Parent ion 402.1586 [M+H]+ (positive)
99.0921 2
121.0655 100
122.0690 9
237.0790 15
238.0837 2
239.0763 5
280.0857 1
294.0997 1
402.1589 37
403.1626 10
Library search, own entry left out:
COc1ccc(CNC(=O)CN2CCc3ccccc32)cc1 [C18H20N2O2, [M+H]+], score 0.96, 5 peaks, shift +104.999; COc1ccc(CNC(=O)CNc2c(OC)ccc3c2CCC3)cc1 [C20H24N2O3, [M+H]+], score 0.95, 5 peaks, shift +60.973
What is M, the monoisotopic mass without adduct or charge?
401.1506
Formula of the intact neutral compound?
C21H24ClN3O3
PRECURSOR_FORMULA:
C21H25ClN3O3+
Inferred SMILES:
COc1ccc(CNC(=O)CN2CCN(C(=O)c3ccccc3Cl)CC2)cc1
Instrument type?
Bruker timsTOF Pro 2
Collision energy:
20 eV
Collision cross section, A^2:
207.4
